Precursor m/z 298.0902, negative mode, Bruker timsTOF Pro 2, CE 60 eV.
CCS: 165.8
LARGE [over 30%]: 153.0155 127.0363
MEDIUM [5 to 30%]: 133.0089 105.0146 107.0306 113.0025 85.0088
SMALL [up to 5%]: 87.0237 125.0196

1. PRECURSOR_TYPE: [M-H]-
2. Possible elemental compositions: C12H18ClN5S (+1.1 ppm), C14H15F2NO4 (+1.9 ppm), C11H20Cl2FN3O (+2.4 ppm), C8H18ClN5O5 (-7.3 ppm), C14H16ClF2N3 (-8.7 ppm); 37 CHNOPSFCl formulas within 10 ppm
3. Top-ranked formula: C14H15F2NO4
4. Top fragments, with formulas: 153.0155 C8H3F2O-, 133.0089 C8H2FO-, 127.0363 C7H5F2-, 107.0306 C7H4F-, 105.0146 C7H2F-
5. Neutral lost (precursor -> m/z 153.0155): C6H11NO3
6. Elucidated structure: c1ccc(CC(=O)N2CCOC(CC(=O)O)C2)c(F)c1F
